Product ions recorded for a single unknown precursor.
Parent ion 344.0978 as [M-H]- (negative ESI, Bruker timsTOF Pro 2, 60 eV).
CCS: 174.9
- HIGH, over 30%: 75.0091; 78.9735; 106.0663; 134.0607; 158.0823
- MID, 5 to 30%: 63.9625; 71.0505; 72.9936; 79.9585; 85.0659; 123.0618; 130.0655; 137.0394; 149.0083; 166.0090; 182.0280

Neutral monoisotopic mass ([M-H]-): 344.0978 + 1.0073 = 345.1051 Da
formula_candidates=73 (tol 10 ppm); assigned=C15H20FNO5S; error=+1.3 ppm; rdbe=6
Annotated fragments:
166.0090 C8H6O2S-, loss of C7H13FNO3
158.0823 C7H12NO3-, loss of C8H7FO2S
106.0663 C7H8N-, loss of C8H11FO5S
85.0659 C5H9O-, loss of C10H10FNO4S
78.9735 HNO2S-, loss of C15H18FO3
75.0091 C2H3O3-, loss of C13H16FNO2S
72.9936 C2HO3-, loss of C13H18FNO2S
71.0505 C4H7O-, loss of C11H12FNO4S
63.9625 O2S-, loss of C15H19FNO3
Taken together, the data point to Cc1ccc(CS(=O)(=O)N2CCC(OCC(=O)O)CC2)c(F)c1 (C15H20FNO5S).
